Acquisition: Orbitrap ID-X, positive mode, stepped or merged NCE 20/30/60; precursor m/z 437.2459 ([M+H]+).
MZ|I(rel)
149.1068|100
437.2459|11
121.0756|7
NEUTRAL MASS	436.2387
FORMULA	C24H29FN6O
SMILES	COc1ccc(-c2ncnc(N3CCN(Cc4c5c(nn4C)CCCC5)CC3)c2F)cc1
